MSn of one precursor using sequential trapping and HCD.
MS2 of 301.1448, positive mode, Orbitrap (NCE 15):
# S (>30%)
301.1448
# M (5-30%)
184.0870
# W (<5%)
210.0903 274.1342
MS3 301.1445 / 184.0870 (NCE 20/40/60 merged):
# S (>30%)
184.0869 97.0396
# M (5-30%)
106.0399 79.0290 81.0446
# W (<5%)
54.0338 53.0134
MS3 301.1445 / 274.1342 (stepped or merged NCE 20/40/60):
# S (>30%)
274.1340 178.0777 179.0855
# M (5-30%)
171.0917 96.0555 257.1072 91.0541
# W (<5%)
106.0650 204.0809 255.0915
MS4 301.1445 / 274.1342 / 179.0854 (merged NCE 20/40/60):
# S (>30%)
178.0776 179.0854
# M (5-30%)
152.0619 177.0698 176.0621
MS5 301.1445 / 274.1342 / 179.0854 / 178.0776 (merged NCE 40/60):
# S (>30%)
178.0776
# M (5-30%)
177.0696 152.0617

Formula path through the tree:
C19H17N4+, minus CHN gives C18H16N3+
ADDUCT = [M+H]+
FORMULA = C19H16N4
SMILES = c1ccc(CNc2c(-c3ccccc3)nc3ncccn23)cc1
